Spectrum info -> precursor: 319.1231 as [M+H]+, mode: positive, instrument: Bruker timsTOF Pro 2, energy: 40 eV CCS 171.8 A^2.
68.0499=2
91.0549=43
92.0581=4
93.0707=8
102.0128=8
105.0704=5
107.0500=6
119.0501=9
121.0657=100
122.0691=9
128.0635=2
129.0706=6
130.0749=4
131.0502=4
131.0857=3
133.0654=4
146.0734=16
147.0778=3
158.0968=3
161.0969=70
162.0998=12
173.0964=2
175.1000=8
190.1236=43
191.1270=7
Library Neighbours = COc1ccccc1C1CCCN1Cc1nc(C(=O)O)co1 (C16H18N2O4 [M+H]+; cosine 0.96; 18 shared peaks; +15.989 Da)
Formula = C15H18N4O2S
Precursor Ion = C15H19N4O2S+
Rdbe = 9
Smiles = COc1ccccc1C1CCCN1CC(=O)Nc1nncs1
